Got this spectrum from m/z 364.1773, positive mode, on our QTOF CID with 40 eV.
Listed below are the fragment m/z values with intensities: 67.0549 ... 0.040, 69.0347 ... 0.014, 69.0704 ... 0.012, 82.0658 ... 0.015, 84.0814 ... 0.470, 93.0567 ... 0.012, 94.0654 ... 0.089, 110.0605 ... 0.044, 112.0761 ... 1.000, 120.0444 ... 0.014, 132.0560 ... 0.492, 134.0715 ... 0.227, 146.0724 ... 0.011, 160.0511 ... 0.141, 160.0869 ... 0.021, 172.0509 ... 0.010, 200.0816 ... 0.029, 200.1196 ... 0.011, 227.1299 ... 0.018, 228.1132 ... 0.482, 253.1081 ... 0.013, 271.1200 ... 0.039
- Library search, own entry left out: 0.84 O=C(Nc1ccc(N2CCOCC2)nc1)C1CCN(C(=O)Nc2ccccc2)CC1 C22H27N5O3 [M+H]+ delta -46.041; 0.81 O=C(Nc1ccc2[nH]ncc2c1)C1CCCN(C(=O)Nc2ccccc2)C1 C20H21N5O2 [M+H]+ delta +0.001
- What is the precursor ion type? [M+H]+
- Determine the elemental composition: C20H21N5O2
- Ion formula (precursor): C20H22N5O2+
- Top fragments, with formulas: 228.1132 C13H14N3O+, 160.0511 C8H6N3O+, 134.0715 C7H8N3+, 132.0560 C7H6N3+, 112.0761 C6H10NO+, 110.0605 C6H8NO+, 94.0654 C6H8N+, 84.0814 C5H10N+
- Proposed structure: O=C(Nc1ccc2[nH]ncc2c1)C1CCN(C(=O)Nc2ccccc2)CC1
